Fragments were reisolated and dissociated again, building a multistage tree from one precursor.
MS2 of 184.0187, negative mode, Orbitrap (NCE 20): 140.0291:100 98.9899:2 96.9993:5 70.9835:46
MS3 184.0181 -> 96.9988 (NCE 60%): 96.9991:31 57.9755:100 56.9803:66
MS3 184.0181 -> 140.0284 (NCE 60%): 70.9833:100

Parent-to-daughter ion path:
C6H6N3O2S- -(CO2)-> C5H6N3S-
Question: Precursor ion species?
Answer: [M-H]-
Question: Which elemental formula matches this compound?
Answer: C6H7N3O2S
Question: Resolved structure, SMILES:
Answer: O=C(O)C1CSc2cnnn2C1
